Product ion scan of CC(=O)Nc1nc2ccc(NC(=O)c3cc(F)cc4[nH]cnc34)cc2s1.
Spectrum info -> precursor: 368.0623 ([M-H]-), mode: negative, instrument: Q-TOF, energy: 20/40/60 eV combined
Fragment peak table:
s (> 30 %): 368.062,326.052
m (5–30 %): 135.036,283.045,190.008,299.040
